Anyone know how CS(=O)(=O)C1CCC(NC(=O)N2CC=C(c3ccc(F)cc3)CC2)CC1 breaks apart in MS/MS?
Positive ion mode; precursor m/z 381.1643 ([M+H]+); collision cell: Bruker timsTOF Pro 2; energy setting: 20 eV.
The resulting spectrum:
381.165[1.00] 233.096[0.11] 204.083[0.74] 178.099[0.17] 175.056[0.06] 161.077[0.15] 147.061[0.03]
Ion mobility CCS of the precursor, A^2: 195.2
